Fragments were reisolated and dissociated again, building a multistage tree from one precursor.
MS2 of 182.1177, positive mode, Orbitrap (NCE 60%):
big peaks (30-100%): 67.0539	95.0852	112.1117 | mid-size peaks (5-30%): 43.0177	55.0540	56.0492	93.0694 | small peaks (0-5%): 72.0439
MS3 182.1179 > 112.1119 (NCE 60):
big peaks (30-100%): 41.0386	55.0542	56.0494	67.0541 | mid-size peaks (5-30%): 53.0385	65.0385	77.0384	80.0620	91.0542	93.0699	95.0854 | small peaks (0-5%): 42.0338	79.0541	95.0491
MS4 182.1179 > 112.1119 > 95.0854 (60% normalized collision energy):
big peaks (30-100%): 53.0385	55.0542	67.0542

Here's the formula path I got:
C10H16NO2+ -(C3H2O2)-> C7H14N+ -(H3N)-> C7H11+
{"adduct": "[M+H-H2O]+", "formula": "C10H17NO3", "smiles": "CC(=O)NC1(C(=O)O)CCC(C)CC1"}
